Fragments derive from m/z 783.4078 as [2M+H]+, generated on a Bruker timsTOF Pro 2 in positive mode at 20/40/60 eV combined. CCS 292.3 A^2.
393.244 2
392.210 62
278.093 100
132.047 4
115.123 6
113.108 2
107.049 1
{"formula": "C22H25N5O2", "smiles": "CCN1CCN(Cc2ccc(NC(=O)c3cc(-c4cccnc4)on3)cc2)CC1"}
